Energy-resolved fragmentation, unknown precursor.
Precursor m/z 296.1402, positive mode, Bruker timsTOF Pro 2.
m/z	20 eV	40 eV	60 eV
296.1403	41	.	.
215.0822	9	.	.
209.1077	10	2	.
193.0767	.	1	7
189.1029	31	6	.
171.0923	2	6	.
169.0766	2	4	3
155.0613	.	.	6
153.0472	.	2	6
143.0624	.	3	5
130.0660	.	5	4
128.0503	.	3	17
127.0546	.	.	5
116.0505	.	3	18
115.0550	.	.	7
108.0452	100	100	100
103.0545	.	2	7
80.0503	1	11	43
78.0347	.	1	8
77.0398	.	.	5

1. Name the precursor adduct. [M+H]+
2. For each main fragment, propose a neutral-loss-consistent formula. 189.1029 C11H13N2O+; 128.0503 C9H6N+; 116.0505 C8H6N+; 108.0452 C6H6NO+; 80.0503 C5H6N+
3. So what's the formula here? C17H17N3O2
4. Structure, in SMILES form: Cc1cc[nH]c1C(=O)N1CCOC(c2cccc(C#N)c2)C1
